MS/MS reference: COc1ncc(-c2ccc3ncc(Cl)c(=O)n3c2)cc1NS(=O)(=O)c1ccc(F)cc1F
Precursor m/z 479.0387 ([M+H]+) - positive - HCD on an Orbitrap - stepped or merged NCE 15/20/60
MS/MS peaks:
mz,intensity,formula
203.0371,6,
209.0825,14,
228.0325,14,
229.0403,8,
237.0774,10,C13H9N4O+
238.0852,12,
239.0928,7,C13H11N4O+
243.0435,5,
245.0592,9,
246.0429,12,C12H9ClN3O+
256.0273,26,C13H7ClN3O+
257.0350,10,
259.0382,8,C12H8ClN4O+
271.0385,19,
272.0464,18,
273.0541,100,C13H10ClN4O+
274.0621,8,
301.0491,64,
302.0566,76,
479.0384,48,C20H14ClF2N4O4S+
